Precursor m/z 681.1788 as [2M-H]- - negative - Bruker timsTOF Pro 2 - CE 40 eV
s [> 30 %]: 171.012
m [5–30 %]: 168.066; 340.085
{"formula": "C15H19NO6S", "smiles": "CS(=O)(=O)c1ccc(OCCC(=O)N2CCC(C(=O)O)C2)cc1"}
